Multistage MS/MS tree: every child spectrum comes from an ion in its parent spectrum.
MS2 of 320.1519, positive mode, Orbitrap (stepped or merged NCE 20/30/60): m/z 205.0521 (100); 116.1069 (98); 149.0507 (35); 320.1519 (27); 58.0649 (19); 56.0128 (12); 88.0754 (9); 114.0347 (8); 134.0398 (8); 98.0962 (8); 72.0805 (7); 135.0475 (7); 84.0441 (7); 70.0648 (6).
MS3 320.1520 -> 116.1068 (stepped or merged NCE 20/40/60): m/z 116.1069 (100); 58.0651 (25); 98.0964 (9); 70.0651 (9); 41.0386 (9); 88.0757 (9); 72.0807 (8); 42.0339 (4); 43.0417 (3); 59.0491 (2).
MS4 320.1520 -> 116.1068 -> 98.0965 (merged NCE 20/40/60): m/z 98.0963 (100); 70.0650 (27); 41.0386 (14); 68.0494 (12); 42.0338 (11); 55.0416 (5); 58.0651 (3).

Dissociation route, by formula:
C15H19FN5O2+ -(C9H5FN4O)-> C6H14NO+ -(H2O)-> C6H12N+
Question: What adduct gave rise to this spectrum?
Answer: [M+H]+
Question: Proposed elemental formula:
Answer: C15H18FN5O2
Question: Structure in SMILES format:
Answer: CC1COCCCN1C(=O)Nc1ccn(-c2ncccc2F)n1
